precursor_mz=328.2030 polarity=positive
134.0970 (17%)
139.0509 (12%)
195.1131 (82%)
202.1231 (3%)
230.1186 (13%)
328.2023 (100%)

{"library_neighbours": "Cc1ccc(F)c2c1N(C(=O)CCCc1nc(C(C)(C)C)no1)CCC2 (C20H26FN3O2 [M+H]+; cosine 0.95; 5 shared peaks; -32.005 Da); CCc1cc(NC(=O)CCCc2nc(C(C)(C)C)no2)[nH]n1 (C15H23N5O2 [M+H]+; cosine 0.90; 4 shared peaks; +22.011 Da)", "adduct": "[M+H]+", "formula": "C19H25N3O2", "groups": "amide; benzene ring", "smiles": "CC1Cc2ccccc2N1C(=O)CCCc1nc(C(C)(C)C)no1", "instrument": "Bruker timsTOF Pro 2", "collision_energy": "20 eV", "ccs": "180.1"}
